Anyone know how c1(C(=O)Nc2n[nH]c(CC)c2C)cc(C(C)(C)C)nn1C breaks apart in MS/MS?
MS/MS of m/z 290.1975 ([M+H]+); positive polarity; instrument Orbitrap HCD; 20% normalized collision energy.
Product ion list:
s, >30% at m/z 290.1978 [C15H24N5O+].
m, 5-30% at m/z 139.1229 [C8H15N2+] 234.1351 [C11H16N5O+] 272.1873 [C15H22N5+].
w, <5% at m/z 83.0603 [C4H7N2+] 152.0818 [C7H10N3O+] 165.1025 [C9H13N2O+].
